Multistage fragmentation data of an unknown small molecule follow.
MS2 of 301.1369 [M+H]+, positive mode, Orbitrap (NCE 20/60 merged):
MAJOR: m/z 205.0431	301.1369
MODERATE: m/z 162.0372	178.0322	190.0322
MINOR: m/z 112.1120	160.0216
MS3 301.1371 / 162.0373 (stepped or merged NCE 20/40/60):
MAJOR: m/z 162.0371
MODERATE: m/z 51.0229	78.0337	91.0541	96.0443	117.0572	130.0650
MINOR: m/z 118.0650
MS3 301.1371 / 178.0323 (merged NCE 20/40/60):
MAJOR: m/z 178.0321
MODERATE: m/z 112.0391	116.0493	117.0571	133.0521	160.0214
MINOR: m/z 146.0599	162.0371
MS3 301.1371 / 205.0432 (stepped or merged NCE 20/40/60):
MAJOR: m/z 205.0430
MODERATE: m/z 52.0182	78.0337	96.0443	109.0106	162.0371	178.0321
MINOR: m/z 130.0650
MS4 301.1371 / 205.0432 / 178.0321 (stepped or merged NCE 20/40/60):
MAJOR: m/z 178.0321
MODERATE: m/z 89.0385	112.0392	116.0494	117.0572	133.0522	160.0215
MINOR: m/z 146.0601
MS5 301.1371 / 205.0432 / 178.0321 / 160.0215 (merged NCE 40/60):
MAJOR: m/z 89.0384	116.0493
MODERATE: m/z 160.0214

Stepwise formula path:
C17H21N2OS+, minus C8H13NO gives C9H8NS+
C17H21N2OS+, minus C7H12 gives C10H9N2OS+, minus CHN gives C9H8NOS+, minus H2O gives C9H6NS+
Formula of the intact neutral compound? C17H20N2OS. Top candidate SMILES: O=C(NC1CCCCCC1)c1ccc(-c2ccsc2)nc1.
